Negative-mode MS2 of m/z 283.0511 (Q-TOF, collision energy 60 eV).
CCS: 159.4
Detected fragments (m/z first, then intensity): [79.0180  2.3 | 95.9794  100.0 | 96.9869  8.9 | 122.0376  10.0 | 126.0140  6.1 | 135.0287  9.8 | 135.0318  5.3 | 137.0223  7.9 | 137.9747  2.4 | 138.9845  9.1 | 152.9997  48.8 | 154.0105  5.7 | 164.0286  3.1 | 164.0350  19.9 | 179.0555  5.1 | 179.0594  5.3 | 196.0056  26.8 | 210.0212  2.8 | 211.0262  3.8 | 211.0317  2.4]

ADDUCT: [M-H]-
NEUTRAL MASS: 284.0579
PRECURSOR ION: C10H11N4O4S-
FRAGMENTS: 135.0318 C5H3N4O-
FORMULA: C10H12N4O4S
RDBE: 7
GROUPS: carboxylic acid; thioether; imidazole; pyrimidine
SMILES: CC(Sc1nc2c([nH]1)c(=O)n(C)c(=O)n2C)C(=O)O
